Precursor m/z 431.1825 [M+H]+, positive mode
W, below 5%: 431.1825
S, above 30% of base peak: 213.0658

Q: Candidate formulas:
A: C23H22N6O3 (-0.3 ppm), C20H34ClF3S2 (+2.3 ppm), C14H27F5N2O7 (+3.2 ppm), C22H26F4O4 (-3.5 ppm), C19H30N2O7S (-5.0 ppm); 88 CHNOPSFCl formulas within 5 ppm
Q: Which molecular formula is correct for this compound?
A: C23H22N6O3
Q: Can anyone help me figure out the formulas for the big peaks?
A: 213.0658 C12H9N2O2+
Q: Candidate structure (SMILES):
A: O=C(c1ccc(-c2noc(C3CC3)n2)cc1)N1CCCN(c2nc3ncccc3o2)CC1
Q: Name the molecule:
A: 1-[4-(5-CYCLOPROPYL-1,2,4-OXADIAZOL-3-YL)BENZOYL]-4-{[1,3]OXAZOLO[4,5-B]PYRIDIN-2-YL}-1,4-DIAZEPANE
Q: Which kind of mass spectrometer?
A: Orbitrap ID-X
Q: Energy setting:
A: NCE 30%
